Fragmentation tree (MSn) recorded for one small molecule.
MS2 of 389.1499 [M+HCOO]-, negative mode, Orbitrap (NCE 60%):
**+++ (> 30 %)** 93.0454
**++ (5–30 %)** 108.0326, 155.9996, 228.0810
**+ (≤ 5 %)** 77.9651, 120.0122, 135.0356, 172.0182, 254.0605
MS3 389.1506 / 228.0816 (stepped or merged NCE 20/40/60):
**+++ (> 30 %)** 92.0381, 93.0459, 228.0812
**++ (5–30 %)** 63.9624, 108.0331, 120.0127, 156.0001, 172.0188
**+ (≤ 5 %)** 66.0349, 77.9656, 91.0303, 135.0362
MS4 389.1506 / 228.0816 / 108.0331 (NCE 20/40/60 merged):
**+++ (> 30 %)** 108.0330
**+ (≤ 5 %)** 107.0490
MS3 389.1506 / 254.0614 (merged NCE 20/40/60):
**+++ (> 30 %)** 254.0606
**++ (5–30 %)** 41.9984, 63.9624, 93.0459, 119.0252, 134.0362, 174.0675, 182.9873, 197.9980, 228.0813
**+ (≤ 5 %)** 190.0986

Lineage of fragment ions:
C15H25N4O6S-, minus C6H11NO4 gives C9H14N3O2S-
C15H25N4O6S-, minus C5H13NO3 gives C10H12N3O3S-
1. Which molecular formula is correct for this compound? C14H24N4O4S
2. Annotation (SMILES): CCC(CO)NC(=O)Nc1ccc(S(=O)(=O)NC(C)(C)C)cn1
